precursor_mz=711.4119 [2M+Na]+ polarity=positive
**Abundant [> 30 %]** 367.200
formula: C20H28N2O3
fragments: 367.200 C20H28N2NaO3+
instrument: Bruker timsTOF Pro 2
collision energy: 40 eV
ccs: 266.0
